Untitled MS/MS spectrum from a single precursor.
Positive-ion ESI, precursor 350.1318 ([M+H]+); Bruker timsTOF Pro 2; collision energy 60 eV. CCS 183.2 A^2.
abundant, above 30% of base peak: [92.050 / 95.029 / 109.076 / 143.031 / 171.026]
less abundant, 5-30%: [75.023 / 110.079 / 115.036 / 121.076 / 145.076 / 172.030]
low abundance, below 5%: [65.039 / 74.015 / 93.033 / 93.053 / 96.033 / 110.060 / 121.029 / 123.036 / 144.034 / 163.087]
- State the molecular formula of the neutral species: C17H17F2N3O3
- Predicted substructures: amide; benzene ring; pyridine
- 2D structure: C(=O)(NCCC(=O)Nc1cccc(C)n1)c1cccc(OC(F)F)c1
